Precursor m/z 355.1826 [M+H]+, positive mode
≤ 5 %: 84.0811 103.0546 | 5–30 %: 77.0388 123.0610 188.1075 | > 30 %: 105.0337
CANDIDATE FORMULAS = C21H23FN2O2 (+2.7 ppm), C10H23FN8O5 (-6.3 ppm), C16H21F3N6 (-7.5 ppm), C15H28ClFN2O4 (+8.9 ppm); 48 CHNOPSFCl formulas within 10 ppm
FORMULA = C21H23FN2O2
FRAGMENTS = 188.1075 C12H14NO+, 123.0610 C8H8F+, 105.0337 C7H5O+, 77.0388 C6H5+
GROUPS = amide, benzene ring, piperidine, aryl fluoride
SMILES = CC(C(=O)NC1CCN(C(=O)c2ccccc2)CC1)c1cccc(F)c1
NAME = N-(1-benzoylpiperidin-4-yl)-2-(3-fluorophenyl)propanamide
INSTRUMENT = Bruker timsTOF Pro 2
COLLISION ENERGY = 40 eV
CCS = 187.3
